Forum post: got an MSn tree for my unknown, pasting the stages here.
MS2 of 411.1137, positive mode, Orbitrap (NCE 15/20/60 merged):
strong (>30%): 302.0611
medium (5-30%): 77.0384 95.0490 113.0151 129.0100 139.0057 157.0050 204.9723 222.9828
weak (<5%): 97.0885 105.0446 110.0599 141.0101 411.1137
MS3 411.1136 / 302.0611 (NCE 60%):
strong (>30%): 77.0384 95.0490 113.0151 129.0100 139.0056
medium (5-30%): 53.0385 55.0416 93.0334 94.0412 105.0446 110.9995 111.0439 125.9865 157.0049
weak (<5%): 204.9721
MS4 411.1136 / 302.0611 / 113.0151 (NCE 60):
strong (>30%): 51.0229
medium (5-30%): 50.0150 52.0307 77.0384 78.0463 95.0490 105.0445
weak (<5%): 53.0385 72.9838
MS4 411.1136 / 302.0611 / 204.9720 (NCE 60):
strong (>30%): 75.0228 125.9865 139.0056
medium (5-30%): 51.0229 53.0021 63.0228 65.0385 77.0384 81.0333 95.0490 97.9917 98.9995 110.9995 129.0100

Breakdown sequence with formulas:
C19H24ClN2O4S+, minus C6H7NO gives C13H17ClNO3S+, minus C7H11NO3S gives C6H6Cl+
C19H24ClN2O4S+, minus C6H7NO gives C13H17ClNO3S+, minus C6H11N gives C7H6ClO3S+
Adduct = [M+H]+
Formula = C19H23ClN2O4S
Smiles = COc1ccc(Cl)cc1S(=O)(=O)N1CCC(COc2ccncc2C)CC1
